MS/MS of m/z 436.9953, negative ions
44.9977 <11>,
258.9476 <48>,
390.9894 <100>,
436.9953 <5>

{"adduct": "[M+HCOO]-", "formula": "C11H13IN4O4", "fragments": "390.9894 C11H12IN4O4-", "groups": "alcohol, pyrimidine", "name": "5-Iodotubercidin", "smiles": "Nc1ncnc2c1c(I)cn2C1OC(CO)C(O)C1O", "instrument": "Orbitrap ID-X", "collision_energy": "NCE 15%"}
